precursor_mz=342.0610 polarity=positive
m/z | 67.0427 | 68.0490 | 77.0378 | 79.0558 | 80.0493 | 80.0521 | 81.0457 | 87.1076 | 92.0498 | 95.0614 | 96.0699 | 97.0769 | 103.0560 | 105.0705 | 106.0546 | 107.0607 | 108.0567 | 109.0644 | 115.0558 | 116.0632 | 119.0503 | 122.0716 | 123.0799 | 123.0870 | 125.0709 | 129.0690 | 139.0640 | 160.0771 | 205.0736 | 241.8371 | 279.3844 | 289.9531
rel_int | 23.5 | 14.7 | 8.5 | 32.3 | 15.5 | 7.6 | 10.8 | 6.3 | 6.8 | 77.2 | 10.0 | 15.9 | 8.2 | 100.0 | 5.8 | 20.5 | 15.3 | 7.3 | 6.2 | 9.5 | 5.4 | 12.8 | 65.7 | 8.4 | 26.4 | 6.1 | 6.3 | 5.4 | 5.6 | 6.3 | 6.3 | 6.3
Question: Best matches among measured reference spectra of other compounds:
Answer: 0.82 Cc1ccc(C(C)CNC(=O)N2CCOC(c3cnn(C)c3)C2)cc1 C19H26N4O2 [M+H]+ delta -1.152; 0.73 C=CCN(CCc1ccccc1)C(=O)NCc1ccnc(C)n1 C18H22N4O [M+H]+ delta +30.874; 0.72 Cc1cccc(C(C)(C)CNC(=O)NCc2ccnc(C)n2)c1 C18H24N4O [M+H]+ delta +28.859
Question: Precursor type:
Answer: [M+H]+
Question: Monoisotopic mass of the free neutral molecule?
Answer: 341.0533
Question: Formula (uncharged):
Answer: C15H13F2NO4S
Question: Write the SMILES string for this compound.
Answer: O=C(O)C(NS(=O)(=O)c1cccc(C(F)F)c1)c1ccccc1
Question: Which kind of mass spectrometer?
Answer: Bruker timsTOF Pro 2
Question: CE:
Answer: 60 eV
Question: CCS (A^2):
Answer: 183.0
